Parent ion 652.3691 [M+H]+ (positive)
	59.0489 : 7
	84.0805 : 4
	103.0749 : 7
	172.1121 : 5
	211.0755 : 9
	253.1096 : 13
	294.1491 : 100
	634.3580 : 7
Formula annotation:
C34H53NO11
MS2 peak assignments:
634.3580 C34H52NO10+, 294.1491 C19H20NO2+, 253.1096 C16H15NO2+, 211.0755 C14H11O2+, 59.0489 C3H7O+
Which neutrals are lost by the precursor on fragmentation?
H2O (water) to 634.3580
Which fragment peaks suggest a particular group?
84.0805 = tetrahydropyridinium (piperidine type)
To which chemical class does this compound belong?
Benzenoids / Phenanthrenes and derivatives
Substructures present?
phenol; alcohol; methoxy; tertiary amine; benzene ring; piperidine
Resolved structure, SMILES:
c12c(O)ccc3c1C14CCN(CC=C)C(C3)C1(O)CCC(OCCOCCOCCOCCOCCOCCOCCOC)C4O2
Which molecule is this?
Naloxegol
Instrument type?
Orbitrap ID-X
CE:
30% (normalized)
